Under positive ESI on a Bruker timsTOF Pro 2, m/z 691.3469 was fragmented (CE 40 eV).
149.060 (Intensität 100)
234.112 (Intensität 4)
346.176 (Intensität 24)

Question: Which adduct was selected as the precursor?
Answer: [2M+H]+
Question: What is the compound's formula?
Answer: C18H23N3O4
Question: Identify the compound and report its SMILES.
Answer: C1COCC(c2noc(C(C)C)n2)N1C(=O)c1ccc(C)c(OC)c1
